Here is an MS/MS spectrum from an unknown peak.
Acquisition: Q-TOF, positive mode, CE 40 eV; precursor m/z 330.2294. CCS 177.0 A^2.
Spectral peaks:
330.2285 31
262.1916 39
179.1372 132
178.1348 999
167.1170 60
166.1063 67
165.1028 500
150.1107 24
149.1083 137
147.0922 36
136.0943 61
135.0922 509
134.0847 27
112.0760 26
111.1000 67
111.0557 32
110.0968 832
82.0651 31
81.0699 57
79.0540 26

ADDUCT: [M+H]+
NEUTRAL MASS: 329.2216
PRECURSOR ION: C18H28N5O+
FRAGMENTS: 178.1348 C10H16N3+, 135.0922 C8H11N2+, 110.0968 C7H12N+
FORMULA: C18H27N5O
RDBE: 8
GROUPS: tertiary amine, piperidine, imidazole, pyrazole
SMILES: Cn1ccnc1C1OCCC1CN1CCC(Cn2cccn2)CC1
